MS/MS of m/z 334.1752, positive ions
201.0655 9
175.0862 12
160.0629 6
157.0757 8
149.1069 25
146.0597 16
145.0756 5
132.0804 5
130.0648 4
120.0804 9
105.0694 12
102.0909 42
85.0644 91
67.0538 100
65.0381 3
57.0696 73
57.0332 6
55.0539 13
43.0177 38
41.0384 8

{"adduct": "[M+H]+", "neutral_mass": "333.1689", "candidate_formulas": "C10H20FN9O3 (+1.8 ppm), C17H23N3O4 (-2.8 ppm), C16H26F2NO2P (+3.0 ppm), C9H25ClFN7O3 (-3.7 ppm), C10H23N9O2S (-4.9 ppm); 16 CHNOPSFCl formulas within 5 ppm", "formula": "C17H23N3O4", "fragments": "102.0909 C5H12NO+, 85.0644 C5H9O+, 67.0538 C5H7+, 57.0696 C4H9+, 43.0177 C2H3O+", "smiles": "O=C(Nc1ccc2c(c1)CN(C(=O)OC)CC2)NC1CCOCC1", "instrument": "Orbitrap ID-X", "collision_energy": "60% (normalized)"}
